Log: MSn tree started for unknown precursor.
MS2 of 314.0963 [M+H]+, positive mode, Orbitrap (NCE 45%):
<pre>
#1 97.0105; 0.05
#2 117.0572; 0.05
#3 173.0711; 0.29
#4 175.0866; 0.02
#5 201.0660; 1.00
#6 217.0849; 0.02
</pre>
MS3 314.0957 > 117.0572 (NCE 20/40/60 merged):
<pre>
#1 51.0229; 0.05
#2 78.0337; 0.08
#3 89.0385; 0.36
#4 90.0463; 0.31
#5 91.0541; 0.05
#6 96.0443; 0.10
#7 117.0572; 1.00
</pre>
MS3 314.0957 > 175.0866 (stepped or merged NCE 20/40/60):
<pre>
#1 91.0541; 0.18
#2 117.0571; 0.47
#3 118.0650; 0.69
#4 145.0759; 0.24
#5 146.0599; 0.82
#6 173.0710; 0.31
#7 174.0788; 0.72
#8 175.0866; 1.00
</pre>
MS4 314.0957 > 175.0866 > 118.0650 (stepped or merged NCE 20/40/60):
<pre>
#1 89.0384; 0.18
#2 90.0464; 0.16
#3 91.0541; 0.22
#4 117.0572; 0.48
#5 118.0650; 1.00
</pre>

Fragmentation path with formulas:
C16H16N3O2S+ -(C8H9N2O2S)-> C8H7N+
C16H16N3O2S+ -(C6H5NOS)-> C10H11N2O+ -(C2H3NO)-> C8H8N+
Question: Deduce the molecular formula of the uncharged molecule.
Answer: C16H15N3O2S
Question: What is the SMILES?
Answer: O=C(NCc1ccnc(-c2ccco2)c1)NCc1cccs1
